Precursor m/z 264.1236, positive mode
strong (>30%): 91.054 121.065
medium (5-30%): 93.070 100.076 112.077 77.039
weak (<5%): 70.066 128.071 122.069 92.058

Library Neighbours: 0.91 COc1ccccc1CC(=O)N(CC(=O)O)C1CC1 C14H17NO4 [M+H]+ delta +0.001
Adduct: [M+H]+
Formula: C14H17NO4
Precursor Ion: C14H18NO4+
Fragments: 121.065 C8H9O+; 93.070 C7H9+; 91.054 C7H7+
Groups: carboxylic acid, amide, benzene ring, pyrrolidine
Smiles: Cc1ccc(OCC(=O)N2CCCC2C(=O)O)cc1
Instrument: Bruker timsTOF Pro 2
Collision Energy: 40 eV
